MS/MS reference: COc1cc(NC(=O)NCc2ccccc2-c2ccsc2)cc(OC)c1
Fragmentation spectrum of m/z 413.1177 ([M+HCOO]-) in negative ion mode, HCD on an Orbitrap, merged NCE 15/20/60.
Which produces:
**ABUNDANT** 152.0708 [C8H10NO2-] 44.9977 137.0474 [C7H7NO2-] 367.1108 [C20H19N2O3S-] 214.0322 [C12H8NOS-]
**LOW ABUNDANCE** 186.0374 [C11H8NS-] 413.1173
